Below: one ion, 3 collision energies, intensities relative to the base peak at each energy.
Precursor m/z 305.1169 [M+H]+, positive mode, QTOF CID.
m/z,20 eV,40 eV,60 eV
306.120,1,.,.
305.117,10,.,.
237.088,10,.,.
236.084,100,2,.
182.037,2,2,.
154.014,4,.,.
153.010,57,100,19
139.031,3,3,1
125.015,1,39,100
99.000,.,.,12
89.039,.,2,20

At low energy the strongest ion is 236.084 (C13H15ClNO+), but at high energy 125.015 (C7H6Cl+) outgrows it.
Fragments	236.084 C13H15ClNO+, 153.010 C8H6ClO+, 125.015 C7H6Cl+, 89.039 C7H5+
Formula	C15H17ClN4O
Name	1-(3-chloro-5-methylbenzoyl)-4-(1H-1,2,3-triazol-1-yl)piperidine
Smiles	Cc1cc(Cl)cc(C(=O)N2CCC(n3ccnn3)CC2)c1
